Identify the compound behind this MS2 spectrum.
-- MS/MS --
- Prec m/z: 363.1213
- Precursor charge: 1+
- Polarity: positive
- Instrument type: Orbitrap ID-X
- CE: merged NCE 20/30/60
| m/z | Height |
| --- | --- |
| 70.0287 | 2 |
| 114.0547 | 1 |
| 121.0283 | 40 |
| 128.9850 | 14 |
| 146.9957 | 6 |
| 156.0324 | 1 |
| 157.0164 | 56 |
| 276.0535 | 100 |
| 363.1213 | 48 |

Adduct [M+H]+ -> M = 363.1213 - 1.0073 = 362.1140 Da
How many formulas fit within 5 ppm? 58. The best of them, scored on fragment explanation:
C15H15FN6O4 +0.4 ppm, 100%
C16H19N4O4P -1.0 ppm, 100%
C17H19ClN4O3 -1.5 ppm, 100%
C14H22N2O7S -2.1 ppm, 100%
C12H16F2N6O5 -2.8 ppm, 100%
Fragments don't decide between C17H19ClN4O3 and C15H15FN6O4 here. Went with C17H19ClN4O3 (-1.5 ppm, RDBE 10).
Breaking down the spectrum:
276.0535 C13H11ClN3O2+, loss of morpholine (C4H9NO)
157.0164 C6H6ClN2O+, loss of C11H14N2O2
128.9850 C4H2ClN2O+, loss of C13H18N2O2
Thus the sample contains 4-chloro-1-ethyl-N-[4-(morpholin-4-ylcarbonyl)phenyl]-1H-pyrazole-5-carboxamide (C17H19ClN4O3), drawn as CCn1ncc(Cl)c1C(=O)Nc1ccc(C(=O)N2CCOCC2)cc1.
